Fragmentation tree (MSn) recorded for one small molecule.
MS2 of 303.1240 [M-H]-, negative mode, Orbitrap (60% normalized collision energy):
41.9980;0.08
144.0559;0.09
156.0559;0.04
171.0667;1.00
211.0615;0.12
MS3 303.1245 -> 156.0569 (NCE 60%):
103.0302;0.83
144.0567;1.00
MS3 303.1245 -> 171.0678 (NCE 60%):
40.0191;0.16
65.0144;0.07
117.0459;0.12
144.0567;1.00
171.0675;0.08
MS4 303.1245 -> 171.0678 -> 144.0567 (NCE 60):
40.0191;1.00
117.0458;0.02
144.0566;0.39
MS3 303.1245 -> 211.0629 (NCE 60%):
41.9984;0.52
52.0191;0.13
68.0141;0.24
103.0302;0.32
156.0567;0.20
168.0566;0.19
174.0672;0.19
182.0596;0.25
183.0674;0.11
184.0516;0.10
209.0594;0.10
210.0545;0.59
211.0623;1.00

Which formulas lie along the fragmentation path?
C18H15N4O- -(C9H9NO)-> C9H6N3-
C18H15N4O- -(C9H8O)-> C9H7N4- -(CHN)-> C8H6N3-
C18H15N4O- -(C7H8)-> C11H7N4O-
1. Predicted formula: C18H16N4O
2. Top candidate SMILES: O=C(CCc1ccccc1)Nc1cnc(-c2cccnc2)nc1
3. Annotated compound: 3-PHENYL-N-[2-(PYRIDIN-3-YL)PYRIMIDIN-5-YL]PROPANAMIDE
